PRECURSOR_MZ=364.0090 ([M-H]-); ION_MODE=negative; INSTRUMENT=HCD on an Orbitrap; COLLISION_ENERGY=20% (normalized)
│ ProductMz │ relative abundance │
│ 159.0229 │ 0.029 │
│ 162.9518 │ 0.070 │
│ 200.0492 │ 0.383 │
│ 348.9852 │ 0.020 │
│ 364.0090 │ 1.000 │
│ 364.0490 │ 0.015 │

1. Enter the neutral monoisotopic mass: 365.0168
2. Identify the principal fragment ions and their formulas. 200.0492 C7H10N3O2S-, 162.9518 C6H2Cl2F-
3. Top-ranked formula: C13H14Cl2FN3O2S
4. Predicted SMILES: Cc1cnn(C)c1S(=O)(=O)NC(C)c1cc(F)c(Cl)cc1Cl
